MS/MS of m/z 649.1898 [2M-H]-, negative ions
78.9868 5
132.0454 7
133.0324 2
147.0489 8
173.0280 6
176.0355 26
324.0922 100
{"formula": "C15H19NO5S", "fragments": "324.0922 C15H18NO5S-, 176.0355 C9H6NO3-, 173.0280 C7H9O3S-, 147.0489 C6H11O2S-, 132.0454 C8H6NO-", "smiles": "c1(NC(=O)CS(=O)(=O)C2CCCC2)ccc(C)c(C(=O)O)c1", "instrument": "Bruker timsTOF Pro 2", "collision_energy": "20/40/60 eV combined", "ccs": "242.3"}
